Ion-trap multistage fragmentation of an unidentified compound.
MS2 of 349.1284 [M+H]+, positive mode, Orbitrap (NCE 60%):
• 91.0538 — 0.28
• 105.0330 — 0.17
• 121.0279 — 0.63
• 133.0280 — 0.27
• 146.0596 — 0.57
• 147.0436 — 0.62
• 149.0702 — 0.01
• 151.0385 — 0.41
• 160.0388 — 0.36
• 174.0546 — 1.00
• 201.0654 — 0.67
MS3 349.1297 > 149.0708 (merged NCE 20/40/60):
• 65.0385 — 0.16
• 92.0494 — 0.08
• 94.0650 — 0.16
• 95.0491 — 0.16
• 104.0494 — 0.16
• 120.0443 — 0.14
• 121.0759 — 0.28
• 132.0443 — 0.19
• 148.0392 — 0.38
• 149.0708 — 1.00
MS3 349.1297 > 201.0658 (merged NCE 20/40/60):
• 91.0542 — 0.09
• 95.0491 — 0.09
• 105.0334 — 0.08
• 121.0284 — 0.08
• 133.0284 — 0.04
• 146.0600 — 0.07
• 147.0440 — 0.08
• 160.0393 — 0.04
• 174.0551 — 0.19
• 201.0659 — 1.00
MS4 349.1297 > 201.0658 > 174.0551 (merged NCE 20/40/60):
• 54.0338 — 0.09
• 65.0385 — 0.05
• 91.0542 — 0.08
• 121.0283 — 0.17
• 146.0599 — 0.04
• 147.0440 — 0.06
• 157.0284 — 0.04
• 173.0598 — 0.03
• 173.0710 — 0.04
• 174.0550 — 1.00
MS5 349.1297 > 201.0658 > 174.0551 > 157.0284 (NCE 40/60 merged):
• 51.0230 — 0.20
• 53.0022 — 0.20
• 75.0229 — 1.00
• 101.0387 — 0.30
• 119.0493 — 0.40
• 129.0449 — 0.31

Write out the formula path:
C19H17N4O3+ -(C11H8N2O2)-> C8H9N2O+
C19H17N4O3+ -(C8H8N2O)-> C11H9N2O2+ -(CHN)-> C10H8NO2+ -(H3N)-> C10H5O2+
Question: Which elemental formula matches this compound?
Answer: C19H16N4O3
Question: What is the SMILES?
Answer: Cn1cc(Oc2ccccc2C(=O)Nc2ccc3c(c2)CC(=O)N3)cn1
